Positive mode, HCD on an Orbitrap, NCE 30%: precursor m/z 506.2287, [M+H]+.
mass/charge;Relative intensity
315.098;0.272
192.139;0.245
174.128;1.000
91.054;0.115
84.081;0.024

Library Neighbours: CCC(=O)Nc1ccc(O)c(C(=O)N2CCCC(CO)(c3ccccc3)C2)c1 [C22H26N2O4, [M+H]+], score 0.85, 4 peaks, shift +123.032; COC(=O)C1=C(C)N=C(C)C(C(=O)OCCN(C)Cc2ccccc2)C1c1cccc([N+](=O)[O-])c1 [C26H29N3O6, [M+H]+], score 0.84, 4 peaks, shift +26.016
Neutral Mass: 505.2213
Formula: C28H31N3O6
Diagnostic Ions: 91.054 = benzyl/tropylium; 84.081 = tetrahydropyridinium (piperidine type)
Class: Organoheterocyclic compounds > Piperidines > Benzylpiperidines
Name: Benidipine
Smiles: COC(=O)C1=C(C)NC(C)=C(C(=O)OC2CCCN(Cc3ccccc3)C2)C1c1cccc([N+](=O)[O-])c1
